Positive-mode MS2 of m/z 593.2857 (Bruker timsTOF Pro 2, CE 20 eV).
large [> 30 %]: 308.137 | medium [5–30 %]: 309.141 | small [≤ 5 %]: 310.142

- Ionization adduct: [2M+Na]+
- Monoisotopic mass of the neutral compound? 285.1477
- Assigned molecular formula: C16H19N3O2
